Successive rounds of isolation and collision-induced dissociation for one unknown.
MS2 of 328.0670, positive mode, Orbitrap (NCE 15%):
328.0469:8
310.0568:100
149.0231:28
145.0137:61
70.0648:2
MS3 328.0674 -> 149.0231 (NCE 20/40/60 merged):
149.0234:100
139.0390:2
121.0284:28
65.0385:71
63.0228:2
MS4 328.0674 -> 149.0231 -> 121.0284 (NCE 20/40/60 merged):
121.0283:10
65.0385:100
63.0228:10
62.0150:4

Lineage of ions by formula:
C14H18NO4S2+ -(C6H13NOS2)-> C8H5O3+ -(CO)-> C7H5O2+
{"adduct": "[M+H]+", "formula": "C14H17NO4S2", "smiles": "O=C(NCC1(O)CSCCSC1)c1ccc2c(c1)OCO2"}
